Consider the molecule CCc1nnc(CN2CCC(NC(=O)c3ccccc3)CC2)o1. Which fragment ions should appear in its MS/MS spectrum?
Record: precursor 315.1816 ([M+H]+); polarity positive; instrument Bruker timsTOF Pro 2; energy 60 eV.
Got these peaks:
**BIG PEAKS (above 30% of base peak)** 105.034; 77.039
**MID-SIZE PEAKS (5-30%)** 174.093
Collision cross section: 180.3
